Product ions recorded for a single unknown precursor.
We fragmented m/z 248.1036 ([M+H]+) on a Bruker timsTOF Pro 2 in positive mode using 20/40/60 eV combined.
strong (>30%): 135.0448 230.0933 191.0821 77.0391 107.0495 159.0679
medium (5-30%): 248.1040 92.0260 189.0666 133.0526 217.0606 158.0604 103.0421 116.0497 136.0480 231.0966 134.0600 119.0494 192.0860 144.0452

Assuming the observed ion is [M+H]+, M is 248.1036 - 1.0073 = 247.0963 Da.
Got 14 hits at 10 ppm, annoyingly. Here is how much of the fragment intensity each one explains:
C12H13N3O3 +2.6 ppm, 94%
C9H17ClF3NO +5.0 ppm, 37%
C7H14ClN7O +6.0 ppm, 63%
C7H13F4N3O2 +7.8 ppm, 30%
Result: C12H13N3O3 explains the most MS/MS signal at +2.6 ppm, RDBE 8.
Diagnostic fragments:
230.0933 C12H12N3O2+, loss of water (H2O)
217.0606 C11H9N2O3+, loss of methylamine (CH5N)
191.0821 C10H11N2O2+, loss of C2H3NO
189.0666 C10H9N2O2+, loss of C2H5NO
144.0452 C9H6NO+, loss of C3H8N2O2
107.0495 C7H7O+, loss of C5H7N3O2
92.0260 C4H2N3+, loss of C8H12O3
77.0391 C6H5+, loss of C6H9N3O3; phenyl
Suggested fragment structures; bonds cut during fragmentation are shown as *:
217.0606 *C(=O)Cc1noc(-c2cccc(OC)c2)n1
191.0821 *Cc1noc(-c2cccc(OC)c2)n1
189.0666 *Cc1noc(-c2cccc(OC)c2)n1
107.0495 *c1cccc(OC)c1
In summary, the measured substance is CNC(=O)Cc1noc(-c2cccc(OC)c2)n1, of composition C12H13N3O3.
